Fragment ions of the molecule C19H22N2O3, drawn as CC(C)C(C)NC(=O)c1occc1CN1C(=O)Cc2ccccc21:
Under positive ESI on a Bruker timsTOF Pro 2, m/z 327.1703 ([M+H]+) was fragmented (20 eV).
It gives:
strong (>30%): 194.118 [C11H16NO2+] 214.087 [C13H12NO2+] 327.171 [C19H23N2O3+]
medium (5-30%): 124.040 [C6H6NO2+] 146.061 [C9H8NO+] 239.081 [C14H11N2O2+] 240.066 [C14H10NO3+] 257.092 [C14H13N2O3+]
